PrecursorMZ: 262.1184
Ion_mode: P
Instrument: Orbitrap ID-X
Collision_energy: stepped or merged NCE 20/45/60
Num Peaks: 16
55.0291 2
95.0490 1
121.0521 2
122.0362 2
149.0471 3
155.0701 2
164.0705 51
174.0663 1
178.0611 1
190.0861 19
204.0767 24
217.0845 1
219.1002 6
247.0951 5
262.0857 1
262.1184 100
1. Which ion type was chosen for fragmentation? [M+H]+
2. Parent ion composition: C13H16N3O3+
3. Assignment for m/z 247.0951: C12H13N3O3+
4. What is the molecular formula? C13H15N3O3
5. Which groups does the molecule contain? methoxy, benzene ring
6. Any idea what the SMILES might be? COc1cc(OC)cc(-c2nnc3n2CCOC3)c1
